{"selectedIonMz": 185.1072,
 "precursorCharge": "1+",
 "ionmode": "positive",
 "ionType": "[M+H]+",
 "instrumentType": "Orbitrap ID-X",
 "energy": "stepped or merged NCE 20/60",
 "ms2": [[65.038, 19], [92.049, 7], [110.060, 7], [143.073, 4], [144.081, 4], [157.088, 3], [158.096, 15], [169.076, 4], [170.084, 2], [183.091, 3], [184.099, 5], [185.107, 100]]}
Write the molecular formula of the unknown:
C12H12N2
2D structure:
c1(-c2ccc(C)cn2)ccc(C)cn1
What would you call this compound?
5,5'-Dimethyl-2,2'-bipyridine
